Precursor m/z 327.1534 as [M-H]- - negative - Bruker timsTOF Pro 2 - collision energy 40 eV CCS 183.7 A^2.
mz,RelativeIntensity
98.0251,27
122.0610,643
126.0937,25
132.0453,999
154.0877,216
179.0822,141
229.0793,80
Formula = C16H22F2N2O3
Smiles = Cc1cccc(OC(F)F)c1NC(=O)CNC(=O)CC(C)(C)C
Name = N-({[2-(difluoromethoxy)-6-methylphenyl]carbamoyl}methyl)-3,3-dimethylbutanamide
